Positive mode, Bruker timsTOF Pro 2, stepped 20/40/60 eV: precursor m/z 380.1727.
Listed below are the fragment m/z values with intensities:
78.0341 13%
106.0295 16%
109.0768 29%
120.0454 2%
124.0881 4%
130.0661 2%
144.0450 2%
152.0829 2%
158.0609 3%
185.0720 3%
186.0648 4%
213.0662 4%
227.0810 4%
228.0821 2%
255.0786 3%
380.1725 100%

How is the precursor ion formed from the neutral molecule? [M+H]+
What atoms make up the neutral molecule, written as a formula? C20H21N5O3
Structure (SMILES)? Cc1cc(-c2cc(C(=O)Nc3c(C)nn(C)c3C)c3c(C)noc3n2)c(C)o1
